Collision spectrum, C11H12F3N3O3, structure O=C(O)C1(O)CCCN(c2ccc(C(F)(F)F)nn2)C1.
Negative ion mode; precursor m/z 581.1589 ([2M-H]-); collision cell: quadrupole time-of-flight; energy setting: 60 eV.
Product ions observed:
> 30 %: 162.0288 [C5H3F3N3-] 290.0753 [C11H11F3N3O3-] | 5–30 %: 244.0702 [C10H9F3N3O-] | ≤ 5 %: 224.0647 [C10H8F2N3O-] 262.0805 [C10H11F3N3O2-]
